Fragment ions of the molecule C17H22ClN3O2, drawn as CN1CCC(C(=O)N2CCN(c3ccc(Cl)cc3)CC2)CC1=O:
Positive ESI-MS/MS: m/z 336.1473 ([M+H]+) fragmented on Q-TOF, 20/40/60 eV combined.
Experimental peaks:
84.082 3 C5H10N+
94.066 3 C6H8N+
112.077 12 C6H10NO+
119.074 3 C8H9N+
140.071 45 C7H10NO2+
154.042 7 C8H9ClN+
197.085 13 C10H14ClN2+
336.149 100 C17H23ClN3O2+
Ion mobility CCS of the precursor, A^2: 173.8
